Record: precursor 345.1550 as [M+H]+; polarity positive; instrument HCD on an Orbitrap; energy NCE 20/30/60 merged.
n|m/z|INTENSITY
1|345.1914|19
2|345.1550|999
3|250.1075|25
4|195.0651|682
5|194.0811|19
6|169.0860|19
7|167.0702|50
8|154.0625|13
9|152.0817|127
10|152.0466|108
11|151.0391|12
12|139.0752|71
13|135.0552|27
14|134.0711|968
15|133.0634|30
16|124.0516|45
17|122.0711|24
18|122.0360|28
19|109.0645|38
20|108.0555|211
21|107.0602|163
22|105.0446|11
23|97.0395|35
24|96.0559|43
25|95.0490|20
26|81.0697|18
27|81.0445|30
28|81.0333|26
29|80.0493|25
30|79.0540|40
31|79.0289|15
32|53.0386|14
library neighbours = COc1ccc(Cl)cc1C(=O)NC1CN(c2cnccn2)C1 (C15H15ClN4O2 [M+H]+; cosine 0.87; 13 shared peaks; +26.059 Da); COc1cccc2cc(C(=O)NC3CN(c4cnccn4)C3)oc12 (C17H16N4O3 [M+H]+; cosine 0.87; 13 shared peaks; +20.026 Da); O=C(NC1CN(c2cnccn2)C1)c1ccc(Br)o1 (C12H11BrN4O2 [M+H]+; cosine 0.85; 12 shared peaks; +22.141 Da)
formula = C17H20N4O4
precursor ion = C17H21N4O4+
rdbe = 10
smiles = COc1cc(C(=O)NC2CN(c3cnccn3)C2)cc(OC)c1OC
name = 3,4,5-trimethoxy-N-[1-(pyrazin-2-yl)azetidin-3-yl]benzamide
